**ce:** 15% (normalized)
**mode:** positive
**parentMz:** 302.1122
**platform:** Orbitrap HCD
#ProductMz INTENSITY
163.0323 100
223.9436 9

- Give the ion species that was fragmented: [M+H]+
- What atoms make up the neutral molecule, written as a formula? C16H16FN3S
- Identify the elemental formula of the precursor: C16H17FN3S+
- Give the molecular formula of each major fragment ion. 163.0323 C8H7N2S+
- Going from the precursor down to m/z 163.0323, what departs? C8H10FN
- What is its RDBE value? 10
- Structure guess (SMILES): Fc1ccc(CCNCc2cn[nH]c2-c2cccs2)cc1
